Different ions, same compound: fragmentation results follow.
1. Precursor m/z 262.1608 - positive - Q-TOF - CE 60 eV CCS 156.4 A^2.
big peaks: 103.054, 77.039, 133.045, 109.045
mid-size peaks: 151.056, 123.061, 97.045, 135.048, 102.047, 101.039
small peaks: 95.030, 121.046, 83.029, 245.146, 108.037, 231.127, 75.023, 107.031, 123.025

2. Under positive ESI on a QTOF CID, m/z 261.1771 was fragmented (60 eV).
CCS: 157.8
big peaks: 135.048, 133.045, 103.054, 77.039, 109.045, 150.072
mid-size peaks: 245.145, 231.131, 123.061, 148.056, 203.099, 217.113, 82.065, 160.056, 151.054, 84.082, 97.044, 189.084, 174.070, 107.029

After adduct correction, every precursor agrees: 278.1801 from 262.1608 as [M+H-NH3]+, 278.1804 from 261.1771 as [M+H-H2O]+.
{"formula": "C16H23FN2O", "fragments": "from the [M+H-H2O]+ precursor, 135.048 C8H6FN+, 133.045 C9H6F+, 109.045 C7H6F+, 103.054 C8H7+, 77.039 C6H5+", "smiles": "c1cc(CC)c(C(=O)N2CCCCC2CCN)cc1F"}
